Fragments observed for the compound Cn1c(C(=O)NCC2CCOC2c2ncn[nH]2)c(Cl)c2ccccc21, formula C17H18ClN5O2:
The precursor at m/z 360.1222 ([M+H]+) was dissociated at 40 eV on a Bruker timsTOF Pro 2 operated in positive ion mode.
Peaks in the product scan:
(192.0216 100) = C10H7ClNO+; (164.0268 17) = C9H7ClN+; (122.0719 13) = C6H8N3+; (123.0001 12); (152.0825 12) = C7H10N3O+; (195.0884 7) = C8H11N4O2+; (134.0719 4) = C7H8N3+; (140.0825 3) = C6H10N3O+; (124.0874 3) = C6H10N3+; (126.0555 2) = C6H8NO2+; (177.0777 2) = C8H9N4O+
